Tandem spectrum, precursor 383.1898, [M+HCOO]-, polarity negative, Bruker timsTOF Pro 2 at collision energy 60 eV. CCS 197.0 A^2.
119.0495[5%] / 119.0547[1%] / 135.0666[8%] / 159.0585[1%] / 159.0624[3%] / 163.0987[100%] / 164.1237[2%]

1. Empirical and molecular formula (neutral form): C17H24F2N4O
2. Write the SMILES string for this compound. N(CC1(CO)CC2(CC(F)(F)C2)C1)c1cc(N2CCCC2)ncn1
3. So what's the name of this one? [6,6-difluoro-2-({[6-(pyrrolidin-1-yl)pyrimidin-4-yl]amino}methyl)spiro[3.3]heptan-2-yl]methanol
